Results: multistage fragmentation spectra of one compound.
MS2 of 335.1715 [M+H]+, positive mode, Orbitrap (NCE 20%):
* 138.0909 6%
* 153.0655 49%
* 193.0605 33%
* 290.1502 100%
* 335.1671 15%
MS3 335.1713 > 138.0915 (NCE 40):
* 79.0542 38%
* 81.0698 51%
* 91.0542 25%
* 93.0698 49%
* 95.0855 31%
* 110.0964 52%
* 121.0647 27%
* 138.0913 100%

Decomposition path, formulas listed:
C16H23N4O4+ -(C8H11N3O3)-> C8H12NO+
Question: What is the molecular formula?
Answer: C16H22N4O4
Question: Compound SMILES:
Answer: COC(=O)c1cccc(NC(=O)CNC2(C(N)=O)CCCCC2)n1
Question: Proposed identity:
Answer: methyl 6-{2-[(1-carbamoylcyclohexyl)amino]acetamido}pyridine-2-carboxylate
